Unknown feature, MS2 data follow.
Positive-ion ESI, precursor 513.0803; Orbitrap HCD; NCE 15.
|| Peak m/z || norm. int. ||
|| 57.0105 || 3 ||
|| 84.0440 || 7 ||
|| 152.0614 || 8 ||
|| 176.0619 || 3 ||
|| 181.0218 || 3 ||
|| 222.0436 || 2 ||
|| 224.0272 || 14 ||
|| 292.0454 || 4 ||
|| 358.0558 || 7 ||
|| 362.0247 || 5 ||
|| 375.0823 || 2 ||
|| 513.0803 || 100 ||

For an [M+H]+ ion, the uncharged species has mass 513.0803 - 1.0073 = 512.0730 Da.
Formula: C24H16Cl2F2N6O, -0.1 ppm, RDBE 18 (one of 329 candidates at 5 ppm).
Assigned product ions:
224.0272 C11H8ClFNO+, loss of C13H9ClFN5
176.0619 C9H7FN3+, loss of C15H10Cl2FN3O
152.0614 C7H7FN3+, loss of C17H10Cl2FN3O
84.0440 C4H6NO+, loss of C20H11Cl2F2N5
Assign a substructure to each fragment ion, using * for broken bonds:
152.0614 *Nc1cc2cn[nH]c2cc1F
ID: c1c(F)c(NC(=O)C2=C(C)NC(c3ccnc(Cl)c3)=NC2c2ccc(Cl)cc2F)cc2cn[nH]c12  FORMULA: C24H16Cl2F2N6O
